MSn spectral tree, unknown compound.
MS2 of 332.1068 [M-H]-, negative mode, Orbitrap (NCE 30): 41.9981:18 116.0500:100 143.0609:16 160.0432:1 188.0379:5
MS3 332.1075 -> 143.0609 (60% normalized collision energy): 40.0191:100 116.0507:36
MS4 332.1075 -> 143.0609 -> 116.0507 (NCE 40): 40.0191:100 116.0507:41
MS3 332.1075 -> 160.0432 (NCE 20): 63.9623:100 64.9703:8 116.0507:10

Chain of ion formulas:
C16H18N3O3S- -(C7H11NO3S)-> C9H7N2- -(CHN)-> C8H6N-
C16H18N3O3S- -(C10H8N2O)-> C6H10NO2S-
Write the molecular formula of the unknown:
C16H19N3O3S
Translate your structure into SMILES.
c1cnn(-c2ccccc2)c1C(=O)NCC1CCCS(=O)(=O)C1
